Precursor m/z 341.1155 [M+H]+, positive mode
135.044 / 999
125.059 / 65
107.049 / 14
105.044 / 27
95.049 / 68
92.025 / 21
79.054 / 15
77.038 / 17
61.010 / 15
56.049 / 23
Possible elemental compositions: C16H21O6P (+1.9 ppm), C15H20N2O5S (-3.1 ppm), C15H17F5O3 (-4.6 ppm), C11H21F5N2S2 (+4.7 ppm); 42 CHNOPSFCl formulas within 5 ppm. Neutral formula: C15H20N2O5S. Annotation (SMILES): COc1ccc(C(=O)NCC(=O)NC(CCSC)C(=O)O)cc1. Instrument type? Orbitrap ID-X. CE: NCE 60%.
